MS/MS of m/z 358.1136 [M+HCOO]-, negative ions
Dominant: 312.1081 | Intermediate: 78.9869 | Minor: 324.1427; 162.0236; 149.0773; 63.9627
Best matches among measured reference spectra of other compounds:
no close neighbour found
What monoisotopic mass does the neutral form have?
313.1148
Neutral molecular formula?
C15H20FNO3S
Major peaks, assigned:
312.1081 C15H19FNO3S-; 78.9869 CH3O2S-; 63.9627 O2S-
Which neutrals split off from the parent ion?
CH2O2 (formic acid from the adduct) to 312.1081
Structure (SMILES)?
CS(=O)(=O)CCCNC(=O)C1(c2ccc(F)cc2)CCC1
Which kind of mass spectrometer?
Bruker timsTOF Pro 2
Energy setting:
20/40/60 eV combined
Collision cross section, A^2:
178.2
